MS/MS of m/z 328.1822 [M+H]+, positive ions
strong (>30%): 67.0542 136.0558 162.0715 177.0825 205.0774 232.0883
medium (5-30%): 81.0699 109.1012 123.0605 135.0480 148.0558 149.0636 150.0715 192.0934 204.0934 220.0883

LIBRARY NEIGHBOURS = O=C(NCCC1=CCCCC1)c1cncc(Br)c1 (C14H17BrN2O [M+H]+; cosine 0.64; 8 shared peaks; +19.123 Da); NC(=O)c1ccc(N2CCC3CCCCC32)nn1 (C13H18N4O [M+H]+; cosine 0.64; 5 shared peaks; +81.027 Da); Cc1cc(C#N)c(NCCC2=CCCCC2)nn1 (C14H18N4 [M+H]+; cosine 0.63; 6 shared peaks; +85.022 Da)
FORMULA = C19H22FN3O
SMILES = c1cc(-n2ccnc(NCCC3=CCCCC3)c2=O)cc(F)c1C
NAME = 3-{[2-(cyclohex-1-en-1-yl)ethyl]amino}-1-(3-fluoro-4-methylphenyl)-1,2-dihydropyrazin-2-one
INSTRUMENT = Orbitrap ID-X
COLLISION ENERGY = 60% (normalized)
